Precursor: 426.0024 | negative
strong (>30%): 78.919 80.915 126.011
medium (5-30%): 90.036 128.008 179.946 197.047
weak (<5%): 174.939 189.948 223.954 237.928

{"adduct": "[M-H]-", "formula": "C17H16BrClFN3O2", "diagnostic_ions": "78.919 = bromide", "rdbe": "10", "groups": "amide, aniline nitrogen, benzene ring, aryl fluoride, aryl chloride, aryl bromide", "smiles": "CN(CC(=O)Nc1ccccc1Cl)C(=O)CNc1ccc(Br)cc1F", "instrument": "Bruker timsTOF Pro 2", "collision_energy": "60 eV", "ccs": "190.2"}
